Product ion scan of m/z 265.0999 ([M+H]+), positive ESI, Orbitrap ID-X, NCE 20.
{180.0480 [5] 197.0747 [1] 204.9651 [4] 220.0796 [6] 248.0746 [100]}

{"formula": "C13H16N2O2S", "fragments": "248.0746 C13H14NO2S+, 220.0796 C12H14NOS+, 180.0480 C9H10NOS+", "rdbe": "7", "class": "Organoheterocyclic compounds > Thiophenes > Thiophene carboxylic acids and derivatives", "smiles": "c1(C(N)=O)c(NC(=O)C2CC2)sc2c1CCCC2"}
